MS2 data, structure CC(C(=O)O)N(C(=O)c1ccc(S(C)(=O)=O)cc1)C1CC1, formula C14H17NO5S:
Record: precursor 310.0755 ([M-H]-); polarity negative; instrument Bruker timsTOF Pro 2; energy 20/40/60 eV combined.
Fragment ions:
# STRONG [30-100%]
155.018, 197.028, 222.060, 223.067, 238.091, 310.077
# MEDIUM [5-30%]
78.987, 139.994
Collision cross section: 174.6
